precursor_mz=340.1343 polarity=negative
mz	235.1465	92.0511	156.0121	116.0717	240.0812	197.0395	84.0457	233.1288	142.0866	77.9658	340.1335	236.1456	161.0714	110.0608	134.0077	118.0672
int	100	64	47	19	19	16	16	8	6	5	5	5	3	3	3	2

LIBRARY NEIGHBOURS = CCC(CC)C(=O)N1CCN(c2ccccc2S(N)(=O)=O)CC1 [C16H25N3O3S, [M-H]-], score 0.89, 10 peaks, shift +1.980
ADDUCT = [M-H]-
FORMULA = C15H23N3O4S
RDBE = 6
SMILES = CCC(OC)C(=O)N1CCN(c2ccccc2S(N)(=O)=O)CC1
INSTRUMENT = Bruker timsTOF Pro 2
COLLISION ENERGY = 40 eV
CCS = 181.6
